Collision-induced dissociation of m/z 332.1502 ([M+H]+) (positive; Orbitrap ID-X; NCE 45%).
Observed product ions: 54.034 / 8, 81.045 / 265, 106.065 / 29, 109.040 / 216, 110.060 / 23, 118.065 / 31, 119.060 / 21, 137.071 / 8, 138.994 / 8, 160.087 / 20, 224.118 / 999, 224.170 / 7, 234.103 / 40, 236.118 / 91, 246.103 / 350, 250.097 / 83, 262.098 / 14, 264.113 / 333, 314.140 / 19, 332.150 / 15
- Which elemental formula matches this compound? C19H17N5O
- Identify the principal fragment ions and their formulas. 264.113 C16H14N3O+, 246.103 C16H12N3+, 224.118 C14H14N3+
- Resolved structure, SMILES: Cc1cccn2cc(-c3ccccc3NC(=O)Cn3cccn3)nc12
